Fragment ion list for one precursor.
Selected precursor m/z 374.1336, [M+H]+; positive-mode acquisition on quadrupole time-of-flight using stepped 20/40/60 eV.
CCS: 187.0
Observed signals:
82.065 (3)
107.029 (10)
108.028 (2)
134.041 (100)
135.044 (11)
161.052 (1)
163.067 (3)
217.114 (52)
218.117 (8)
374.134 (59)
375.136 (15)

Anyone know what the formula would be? C19H20FN3O2S. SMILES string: N#Cc1ccc(CN2CCC(NS(=O)(=O)c3ccccc3)CC2)c(F)c1.
